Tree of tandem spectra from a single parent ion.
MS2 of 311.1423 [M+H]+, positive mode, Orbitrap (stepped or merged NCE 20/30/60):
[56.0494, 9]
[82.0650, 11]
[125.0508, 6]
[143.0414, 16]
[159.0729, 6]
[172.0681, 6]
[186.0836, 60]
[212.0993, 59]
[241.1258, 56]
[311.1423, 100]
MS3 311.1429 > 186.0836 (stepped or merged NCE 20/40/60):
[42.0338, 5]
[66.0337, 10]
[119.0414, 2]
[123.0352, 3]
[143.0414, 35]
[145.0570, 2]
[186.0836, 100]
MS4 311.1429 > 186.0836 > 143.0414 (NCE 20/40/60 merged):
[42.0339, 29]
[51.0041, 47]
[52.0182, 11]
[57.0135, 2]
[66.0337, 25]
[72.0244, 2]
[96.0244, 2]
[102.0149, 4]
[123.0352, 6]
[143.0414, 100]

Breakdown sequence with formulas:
C13H17F2N6O+ -(C5H7N3O)-> C8H10F2N3+ -(C2H5N)-> C6H5F2N2+
Q: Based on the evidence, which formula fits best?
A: C13H16F2N6O
Q: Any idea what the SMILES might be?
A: Cc1nc(C(F)F)cc(N2CCN(Cc3ncon3)CC2)n1
Q: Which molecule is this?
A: 4-(difluoromethyl)-2-methyl-6-{4-[(1,2,4-oxadiazol-3-yl)methyl]piperazin-1-yl}pyrimidine
